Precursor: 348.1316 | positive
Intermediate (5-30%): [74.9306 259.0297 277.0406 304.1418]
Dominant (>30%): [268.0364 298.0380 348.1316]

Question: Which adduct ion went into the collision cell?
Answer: [M+Na]+
Question: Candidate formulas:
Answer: C10H20F5N3O3 (-0.3 ppm), C18H19N3O3 (-0.8 ppm), C14H23F3NO2P (+1.6 ppm), C12H20N7O2P (+2.4 ppm), C11H16FN9O2 (+3.9 ppm); 19 CHNOPSFCl formulas within 5 ppm
Question: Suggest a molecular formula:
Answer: C18H19N3O3
Question: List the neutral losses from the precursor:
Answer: CO2 (carbon dioxide) to 304.1418
Question: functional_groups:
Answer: carboxylic acid; amide; benzene ring; pyridine; piperidine
Question: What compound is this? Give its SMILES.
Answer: O=C(O)c1cccc(N2CCCC(C(=O)Nc3ccccc3)C2)n1
Question: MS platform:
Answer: Orbitrap ID-X
Question: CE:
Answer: stepped or merged NCE 20/45/60
